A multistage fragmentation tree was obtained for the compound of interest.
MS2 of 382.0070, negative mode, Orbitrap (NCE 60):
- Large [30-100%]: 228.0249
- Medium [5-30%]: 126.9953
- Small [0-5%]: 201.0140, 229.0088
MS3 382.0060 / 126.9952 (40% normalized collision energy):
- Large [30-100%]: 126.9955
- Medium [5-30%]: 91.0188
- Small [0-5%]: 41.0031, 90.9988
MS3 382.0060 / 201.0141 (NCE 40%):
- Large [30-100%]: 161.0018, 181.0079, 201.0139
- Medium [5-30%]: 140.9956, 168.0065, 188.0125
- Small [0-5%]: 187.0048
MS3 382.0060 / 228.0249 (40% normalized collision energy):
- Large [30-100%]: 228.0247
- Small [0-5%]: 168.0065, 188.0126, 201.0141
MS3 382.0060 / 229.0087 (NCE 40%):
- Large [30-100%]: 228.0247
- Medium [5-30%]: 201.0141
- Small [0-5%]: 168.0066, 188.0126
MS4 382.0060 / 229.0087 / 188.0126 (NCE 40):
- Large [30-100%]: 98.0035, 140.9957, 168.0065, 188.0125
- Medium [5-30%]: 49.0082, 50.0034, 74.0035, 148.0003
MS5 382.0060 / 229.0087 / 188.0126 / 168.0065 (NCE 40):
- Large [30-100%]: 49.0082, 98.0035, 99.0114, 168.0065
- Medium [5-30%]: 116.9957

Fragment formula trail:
C15H7ClF6NO2-, minus C9H3F6NO gives C6H4ClO-
C15H7ClF6NO2-, minus C7H3ClO2 gives C8H4F6N-
Adduct	[M-H]-
Formula	C15H8ClF6NO2
Class	Anilides
Smiles	O=C(Nc1cc(C(F)(F)F)cc(C(F)(F)F)c1)c1cc(Cl)ccc1O
